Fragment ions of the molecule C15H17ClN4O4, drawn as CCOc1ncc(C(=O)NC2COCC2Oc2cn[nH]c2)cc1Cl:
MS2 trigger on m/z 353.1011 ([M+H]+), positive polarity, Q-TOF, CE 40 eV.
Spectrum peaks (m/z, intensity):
DOMINANT (over 30%):
155.985
INTERMEDIATE (5 to 30%):
127.990; 184.017
MINOR (up to 5%):
170.094; 225.043; 253.074
Collision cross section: 178.7
